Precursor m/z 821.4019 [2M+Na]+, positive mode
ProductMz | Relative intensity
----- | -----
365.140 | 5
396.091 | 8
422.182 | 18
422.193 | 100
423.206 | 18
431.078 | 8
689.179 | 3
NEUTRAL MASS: 399.2059
FORMULA: C24H25N5O
FRAGMENTS: 422.193 C24H25N5NaO+, 365.140 C23H17N4O+
SMILES: OCCN1CCN(c2cc(-c3ccccc3)nc3c(-c4ccccc4)cnn23)CC1
NAME: 2-(4-{3,5-diphenylpyrazolo[1,5-a]pyrimidin-7-yl}piperazin-1-yl)ethan-1-ol
INSTRUMENT: Bruker timsTOF Pro 2
COLLISION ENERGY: 60 eV
